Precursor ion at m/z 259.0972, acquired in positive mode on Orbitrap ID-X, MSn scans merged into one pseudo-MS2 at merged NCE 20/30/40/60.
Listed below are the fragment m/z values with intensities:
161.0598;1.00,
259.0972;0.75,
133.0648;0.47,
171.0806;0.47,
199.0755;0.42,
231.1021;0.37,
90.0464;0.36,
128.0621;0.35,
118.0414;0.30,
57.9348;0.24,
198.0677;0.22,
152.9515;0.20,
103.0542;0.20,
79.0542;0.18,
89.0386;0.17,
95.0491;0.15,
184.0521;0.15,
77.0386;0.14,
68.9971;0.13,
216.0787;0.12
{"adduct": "[M+H]+", "candidate_formulas": "C12H15FO5 (-1.7 ppm), C6H16FN4O4P (+2.3 ppm), C15H14O4 (+2.8 ppm); 11 CHNOPSFCl formulas within 5 ppm", "formula": "C15H14O4", "neutral_losses": "CO (carbon monoxide) to 231.1021", "class": "Phenylpropanoids and polyketides / Kavalactones", "name": "Yangonin", "smiles": "c1c(OC)cc(C=Cc2ccc(OC)cc2)oc1=O", "reported_from": "Piper methysticum, Piper majusculum"}
